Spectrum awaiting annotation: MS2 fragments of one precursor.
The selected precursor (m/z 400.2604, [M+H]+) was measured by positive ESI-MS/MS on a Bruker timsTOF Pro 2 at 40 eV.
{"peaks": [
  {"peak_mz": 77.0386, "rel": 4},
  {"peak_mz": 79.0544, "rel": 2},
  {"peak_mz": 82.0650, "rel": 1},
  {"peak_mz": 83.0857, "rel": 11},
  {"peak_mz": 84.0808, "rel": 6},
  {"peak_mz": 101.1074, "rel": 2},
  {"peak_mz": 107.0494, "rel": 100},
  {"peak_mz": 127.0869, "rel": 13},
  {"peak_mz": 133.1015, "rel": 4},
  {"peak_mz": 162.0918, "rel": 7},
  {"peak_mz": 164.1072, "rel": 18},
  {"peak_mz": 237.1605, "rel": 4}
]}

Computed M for [M+H]+: 400.2604 - 1.0073 = 399.2531
45 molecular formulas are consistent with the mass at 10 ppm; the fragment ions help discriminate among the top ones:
C20H34FN3O4 -0.5 ppm, 100%
C16H33N9OS +0.6 ppm, 100%
C23H33N3O3 +2.3 ppm, 100%
C18H34ClN7O +4.5 ppm, 100%
C17H34N7O2P +4.9 ppm, 100%
Tie-break: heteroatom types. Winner C23H33N3O3 (+2.3 ppm, RDBE 9); runner-up C20H34FN3O4 needs more element kinds.
Proposed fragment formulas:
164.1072 C10H14NO+, loss of C13H20N2O2
162.0918 C10H12NO+, loss of C13H22N2O2
127.0869 C6H11N2O+, loss of C17H23NO2
107.0494 C7H7O+, loss of C16H27N3O2
83.0857 C6H11+, loss of C17H23N3O3
Pieces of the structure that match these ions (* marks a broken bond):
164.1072 *N(Cc1cccc(O)c1)C1CC1
162.0918 *N(Cc1cccc(O)c1)C1CC1
107.0494 *Cc1cccc(O)c1
83.0857 *C1CCCCC1
What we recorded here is 1-(1-cyclohexanecarbonylpiperidin-4-yl)-3-cyclopropyl-3-[(3-hydroxyphenyl)methyl]urea, with formula C23H33N3O3 and SMILES O=C(C1CCCCC1)N1CCC(NC(=O)N(Cc2cccc(O)c2)C2CC2)CC1.
